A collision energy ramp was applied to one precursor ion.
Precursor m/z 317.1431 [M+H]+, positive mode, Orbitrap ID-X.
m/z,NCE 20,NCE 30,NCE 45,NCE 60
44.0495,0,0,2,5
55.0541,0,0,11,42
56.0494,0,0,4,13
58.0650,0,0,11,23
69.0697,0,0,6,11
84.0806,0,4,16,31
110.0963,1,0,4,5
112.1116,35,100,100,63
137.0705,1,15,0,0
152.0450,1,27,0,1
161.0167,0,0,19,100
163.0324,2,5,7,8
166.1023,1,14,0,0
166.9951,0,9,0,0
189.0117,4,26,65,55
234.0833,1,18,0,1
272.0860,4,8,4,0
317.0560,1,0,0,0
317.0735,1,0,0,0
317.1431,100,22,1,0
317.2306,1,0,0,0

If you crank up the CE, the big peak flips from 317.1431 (C16H21N4OS+) to 161.0167 (C8H5N2S+).
1. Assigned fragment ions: 189.0117 C9H5N2OS+, 161.0167 C8H5N2S+, 137.0705 C7H9N2O+, 112.1116 C7H14N+, 84.0806 C5H10N+, 69.0697 C5H9+, 58.0650 C3H8N+, 56.0494 C3H6N+
2. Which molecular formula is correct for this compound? C16H20N4OS
3. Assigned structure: CCN1CCC(NC(=O)c2cnc(-c3ccccn3)s2)CC1
